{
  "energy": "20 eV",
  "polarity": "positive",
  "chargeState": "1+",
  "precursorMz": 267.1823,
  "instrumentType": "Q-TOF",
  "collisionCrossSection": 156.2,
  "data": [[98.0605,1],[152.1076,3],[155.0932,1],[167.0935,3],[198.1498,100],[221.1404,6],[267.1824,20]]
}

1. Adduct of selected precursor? [M+H]+
2. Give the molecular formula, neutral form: C13H22N4O2
3. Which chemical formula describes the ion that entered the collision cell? C13H23N4O2+
4. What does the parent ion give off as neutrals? C2H6O (ethanol) to 221.1404
5. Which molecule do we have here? 4-[(3-ethoxycyclobutyl)methyl]-3-(1H-1,2,4-triazol-3-yl)morpholine
6. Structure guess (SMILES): CCOC1CC(CN2CCOCC2c2nc[nH]n2)C1
